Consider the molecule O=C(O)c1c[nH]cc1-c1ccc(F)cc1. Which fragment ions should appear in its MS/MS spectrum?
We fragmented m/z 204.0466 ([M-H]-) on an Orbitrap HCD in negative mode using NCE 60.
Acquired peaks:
40.0188/7
50.0031/4
64.0188/6
66.0344/6
90.0345/4
95.0299/2
113.0393/3
133.0456/29
140.0502/3
160.0565/100
